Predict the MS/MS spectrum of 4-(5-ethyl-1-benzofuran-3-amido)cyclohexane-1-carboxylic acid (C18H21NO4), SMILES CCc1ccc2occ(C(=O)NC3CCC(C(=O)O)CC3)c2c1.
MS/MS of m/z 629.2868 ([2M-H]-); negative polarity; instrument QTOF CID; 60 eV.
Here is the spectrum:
strong (>30%): 314.1398 [C18H20NO4-] 145.0652 [C10H9O-]
medium (5-30%): 188.0721 [C11H10NO2-] 168.0668 [C8H10NO3-] 125.0607 [C7H9O2-]
weak (<5%): 130.0405 [C9H6O-]
